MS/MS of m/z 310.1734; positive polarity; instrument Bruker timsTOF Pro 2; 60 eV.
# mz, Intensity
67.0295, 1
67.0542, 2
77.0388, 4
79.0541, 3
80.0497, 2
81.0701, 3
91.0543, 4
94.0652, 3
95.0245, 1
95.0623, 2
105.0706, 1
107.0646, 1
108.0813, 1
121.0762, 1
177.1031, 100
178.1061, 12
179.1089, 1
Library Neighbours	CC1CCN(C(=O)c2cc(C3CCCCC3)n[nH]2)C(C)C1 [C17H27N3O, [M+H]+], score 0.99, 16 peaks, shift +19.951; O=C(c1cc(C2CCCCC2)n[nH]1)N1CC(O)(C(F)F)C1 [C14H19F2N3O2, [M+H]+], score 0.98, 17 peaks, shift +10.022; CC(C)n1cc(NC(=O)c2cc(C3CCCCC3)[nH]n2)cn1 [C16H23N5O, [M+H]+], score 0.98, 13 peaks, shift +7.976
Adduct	[M+H]+
Candidate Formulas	C16H21F2N3O (+2.8 ppm), C15H26ClF2NO (-3.2 ppm), C10H24ClN7O2 (-6.1 ppm), C11H21F6N3 (+7.0 ppm), C11H24FN5O2S (+8.6 ppm); 19 CHNOPSFCl formulas within 10 ppm
Formula	C16H21F2N3O
Rdbe	7
Smiles	N1(C(=O)c2cc(C3CCCCC3)n[nH]2)CC2CC2(C(F)F)C1
Name	3-(3-cyclohexyl-1H-pyrazole-5-carbonyl)-1-(difluoromethyl)-3-azabicyclo[3.1.0]hexane
